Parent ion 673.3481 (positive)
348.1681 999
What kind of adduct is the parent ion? [2M+Na]+. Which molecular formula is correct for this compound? C19H23N3O2. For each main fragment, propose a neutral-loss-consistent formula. 348.1681 C19H23N3NaO2+. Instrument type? Bruker timsTOF Pro 2. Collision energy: 20 eV. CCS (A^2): 262.1.
